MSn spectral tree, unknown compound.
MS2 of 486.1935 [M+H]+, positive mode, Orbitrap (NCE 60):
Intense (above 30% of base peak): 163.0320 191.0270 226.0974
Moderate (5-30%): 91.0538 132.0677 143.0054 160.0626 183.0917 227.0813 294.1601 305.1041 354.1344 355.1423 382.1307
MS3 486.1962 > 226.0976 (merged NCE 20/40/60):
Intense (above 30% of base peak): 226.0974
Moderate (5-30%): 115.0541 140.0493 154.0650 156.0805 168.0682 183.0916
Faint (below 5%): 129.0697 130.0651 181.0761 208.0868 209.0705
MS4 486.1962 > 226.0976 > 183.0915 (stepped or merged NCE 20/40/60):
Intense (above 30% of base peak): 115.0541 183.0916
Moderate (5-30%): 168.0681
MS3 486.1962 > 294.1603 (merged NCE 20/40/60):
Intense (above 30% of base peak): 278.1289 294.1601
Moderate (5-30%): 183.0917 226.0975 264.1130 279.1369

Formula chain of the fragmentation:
C27H28N5O2S+ -(C14H16N2OS)-> C13H12N3O+ -(CHNO)-> C12H11N2+
C27H28N5O2S+ -(C9H8N2OS)-> C18H20N3O+
{"formula": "C27H27N5O2S", "smiles": "C(Sc1nc2c(-c3ccccc3)cn(C)c2c(=O)n1CCC(C)C)c1cc(=O)n2ccccc2n1"}
